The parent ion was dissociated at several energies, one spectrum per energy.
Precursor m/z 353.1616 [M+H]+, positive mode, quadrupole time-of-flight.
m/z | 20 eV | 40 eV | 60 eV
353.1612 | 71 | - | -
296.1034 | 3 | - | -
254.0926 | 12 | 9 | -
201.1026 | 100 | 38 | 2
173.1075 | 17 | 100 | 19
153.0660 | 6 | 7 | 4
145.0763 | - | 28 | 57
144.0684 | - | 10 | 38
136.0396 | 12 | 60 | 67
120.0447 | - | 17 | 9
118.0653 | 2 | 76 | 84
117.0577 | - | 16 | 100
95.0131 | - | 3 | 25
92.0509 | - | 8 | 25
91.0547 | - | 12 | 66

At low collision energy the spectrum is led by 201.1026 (C12H13N2O+); at high energy, 117.0577 (C8H7N+) takes over.
fragments	254.0926 C14H12N3O2+, 201.1026 C12H13N2O+, 173.1075 C11H13N2+, 145.0763 C9H9N2+, 144.0684 C9H8N2+, 136.0396 C7H6NO2+, 120.0447 C7H6NO+, 118.0653 C8H8N+
formula	C19H20N4O3
smiles	Cn1cc(C(=O)NC2CC(=O)N(C3CC3)C2c2cccnc2)ccc1=O
